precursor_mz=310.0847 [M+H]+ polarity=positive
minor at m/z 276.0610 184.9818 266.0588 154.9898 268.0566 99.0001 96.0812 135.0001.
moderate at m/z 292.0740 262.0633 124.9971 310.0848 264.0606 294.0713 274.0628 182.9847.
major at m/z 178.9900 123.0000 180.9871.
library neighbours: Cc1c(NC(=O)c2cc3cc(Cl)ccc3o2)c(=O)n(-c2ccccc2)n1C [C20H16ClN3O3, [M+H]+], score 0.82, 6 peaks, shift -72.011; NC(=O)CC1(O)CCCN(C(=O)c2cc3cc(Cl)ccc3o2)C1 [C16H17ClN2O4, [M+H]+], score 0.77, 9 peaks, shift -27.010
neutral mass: 309.0768
formula: C15H16ClNO4
fragments: 292.0740 C15H15ClNO3+; 274.0628 C15H13ClNO2+; 262.0633 C14H13ClNO2+; 178.9900 C9H4ClO2+; 123.0000 C7H4Cl+
neutral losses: H2O (water) to 292.0740; H4O2 (two waters) to 274.0628
smiles: O=C(c1oc2ccccc2c1Cl)N1CCCC(O)(CO)C1
name: 1-(3-chloro-1-benzofuran-2-carbonyl)-3-(hydroxymethyl)piperidin-3-ol
instrument: Bruker timsTOF Pro 2
collision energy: stepped 20/40/60 eV
ccs: 165.4
